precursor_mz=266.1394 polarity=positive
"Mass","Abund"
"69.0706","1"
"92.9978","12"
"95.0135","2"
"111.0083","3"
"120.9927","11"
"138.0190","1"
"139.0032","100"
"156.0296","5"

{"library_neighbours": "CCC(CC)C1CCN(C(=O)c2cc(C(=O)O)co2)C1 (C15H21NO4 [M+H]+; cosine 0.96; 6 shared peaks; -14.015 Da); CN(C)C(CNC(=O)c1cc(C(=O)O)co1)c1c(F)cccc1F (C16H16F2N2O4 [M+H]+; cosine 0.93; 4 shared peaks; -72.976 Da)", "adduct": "[M+H]+", "candidate_formulas": "C7H19N7O2S (+0.1 ppm), C11H20FNO5 (-1.6 ppm), C15H15N5 (-2.3 ppm), C14H19NO4 (+2.7 ppm), C12H21F2NOS (+3.5 ppm); 13 CHNOPSFCl formulas within 10 ppm", "formula": "C14H19NO4", "fragments": "156.0296 C6H6NO4+, 139.0032 C6H3O4+, 120.9927 C6HO3+, 92.9978 C5HO2+", "rdbe": "6", "smiles": "CC1CC1CN(C(=O)c1cc(C(=O)O)co1)C(C)C", "instrument": "Bruker timsTOF Pro 2", "collision_energy": "40 eV"}
